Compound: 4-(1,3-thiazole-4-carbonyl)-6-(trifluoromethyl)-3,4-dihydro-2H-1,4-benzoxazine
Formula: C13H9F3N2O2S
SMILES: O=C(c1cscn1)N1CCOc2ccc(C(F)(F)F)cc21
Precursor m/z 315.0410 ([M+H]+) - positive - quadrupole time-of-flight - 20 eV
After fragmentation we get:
111.9855 100% (C4H2NOS+) | 113.9816 6% | 295.0348 18% (C13H9F2N2O2S+) | 315.0416 17% (C13H10F3N2O2S+)
CCS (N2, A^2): 161.7
